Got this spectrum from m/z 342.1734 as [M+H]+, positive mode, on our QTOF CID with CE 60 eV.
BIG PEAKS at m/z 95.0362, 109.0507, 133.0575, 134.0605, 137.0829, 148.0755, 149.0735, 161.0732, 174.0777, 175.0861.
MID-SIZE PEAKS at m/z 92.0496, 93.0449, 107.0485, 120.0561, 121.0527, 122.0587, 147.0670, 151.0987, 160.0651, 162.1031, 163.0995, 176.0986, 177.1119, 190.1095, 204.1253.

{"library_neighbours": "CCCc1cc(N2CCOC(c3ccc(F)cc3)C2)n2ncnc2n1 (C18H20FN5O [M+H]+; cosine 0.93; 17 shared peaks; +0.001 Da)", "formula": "C18H20FN5O", "groups": "benzene ring; morpholine; pyrimidine; aryl fluoride", "smiles": "CCCc1cc(N2CCOC(c3cccc(F)c3)C2)n2ncnc2n1"}
